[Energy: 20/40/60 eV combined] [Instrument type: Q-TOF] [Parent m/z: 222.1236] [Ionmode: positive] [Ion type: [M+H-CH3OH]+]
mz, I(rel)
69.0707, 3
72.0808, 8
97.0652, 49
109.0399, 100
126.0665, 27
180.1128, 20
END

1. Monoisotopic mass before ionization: 253.1426
2. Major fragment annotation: 126.0665 C5H8N3O+, 109.0399 C5H5N2O+, 97.0652 C6H9O+
3. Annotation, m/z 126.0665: C5H8N3O+
4. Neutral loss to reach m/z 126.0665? C6H8O
5. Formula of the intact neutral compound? C12H19N3O3
6. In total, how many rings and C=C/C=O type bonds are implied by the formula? 5
7. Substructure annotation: ester; amide; methoxy; pyrazole
8. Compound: methyl 3-methyl-3-[(3-methyl-1H-pyrazol-5-yl)formamido]pentanoate
9. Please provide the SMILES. CCC(C)(CC(=O)OC)NC(=O)c1cc(C)n[nH]1
